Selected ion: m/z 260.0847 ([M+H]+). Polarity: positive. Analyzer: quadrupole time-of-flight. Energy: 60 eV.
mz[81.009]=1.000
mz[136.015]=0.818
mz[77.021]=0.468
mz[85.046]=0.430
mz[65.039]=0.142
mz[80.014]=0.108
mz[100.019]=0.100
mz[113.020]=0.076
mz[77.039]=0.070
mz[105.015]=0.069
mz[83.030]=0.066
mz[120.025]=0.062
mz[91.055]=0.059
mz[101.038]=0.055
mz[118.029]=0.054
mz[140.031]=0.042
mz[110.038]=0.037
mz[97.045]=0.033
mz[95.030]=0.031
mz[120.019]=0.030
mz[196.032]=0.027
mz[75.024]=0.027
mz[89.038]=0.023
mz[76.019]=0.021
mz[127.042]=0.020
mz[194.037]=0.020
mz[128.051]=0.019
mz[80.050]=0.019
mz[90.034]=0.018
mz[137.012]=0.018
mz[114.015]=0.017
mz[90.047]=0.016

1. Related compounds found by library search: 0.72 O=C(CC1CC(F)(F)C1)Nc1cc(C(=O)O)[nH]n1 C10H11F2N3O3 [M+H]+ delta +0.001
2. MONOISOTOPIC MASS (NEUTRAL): 259.0768
3. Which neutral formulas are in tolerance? C10H11F2N3O3 (+2.2 ppm), C8H13F4N3S (+3.1 ppm), C10H14FN3O2S (-6.4 ppm), C18H10FN (-8.9 ppm); 24 CHNOPSFCl formulas within 10 ppm
4. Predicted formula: C10H11F2N3O3
5. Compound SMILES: O=C(O)c1cc(NC(=O)C2(C(F)F)CCC2)n[nH]1
